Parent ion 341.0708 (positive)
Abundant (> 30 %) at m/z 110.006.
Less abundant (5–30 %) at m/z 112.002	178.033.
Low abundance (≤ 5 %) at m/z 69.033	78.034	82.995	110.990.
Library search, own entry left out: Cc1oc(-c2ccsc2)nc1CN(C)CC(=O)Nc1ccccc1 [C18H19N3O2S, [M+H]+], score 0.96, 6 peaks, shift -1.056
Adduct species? [M+H]+
What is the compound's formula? C16H12N4O3S
Annotated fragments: 178.033 C9H8NOS+
Elucidated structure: Cc1oc(-c2cccs2)nc1Cn1c(-c2ccccn2)noc1=O
Instrument: Bruker timsTOF Pro 2
Collision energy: 60 eV
Collision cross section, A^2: 173.2
